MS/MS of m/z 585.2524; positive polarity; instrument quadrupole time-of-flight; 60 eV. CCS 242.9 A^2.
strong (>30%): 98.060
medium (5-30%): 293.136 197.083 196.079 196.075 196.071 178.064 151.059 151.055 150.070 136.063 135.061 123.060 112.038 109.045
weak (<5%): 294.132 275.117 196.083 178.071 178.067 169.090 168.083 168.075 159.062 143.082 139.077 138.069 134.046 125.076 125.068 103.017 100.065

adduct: [2M+H]+
neutral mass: 292.1223
formula: C15H17FN2O3
rdbe: 8
smiles: N(C(=O)C1CCC(=O)N1C)C1(c2ccccc2F)COC1
